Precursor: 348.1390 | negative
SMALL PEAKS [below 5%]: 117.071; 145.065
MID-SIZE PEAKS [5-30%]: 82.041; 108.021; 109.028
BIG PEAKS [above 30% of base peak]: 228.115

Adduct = [M-H]-
Neutral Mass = 349.1460
Formula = C17H23N3O3S
Fragments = 228.115 C13H14N3O-; 108.021 C4H2N3O-; 82.041 C3H4N3-
Groups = amide, sulfone, benzene ring, pyrazole
Smiles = CCS(=O)(=O)CCn1cc(NC(=O)CCc2ccc(C)cc2)cn1
Instrument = Bruker timsTOF Pro 2
Collision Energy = 40 eV
Ccs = 190.0
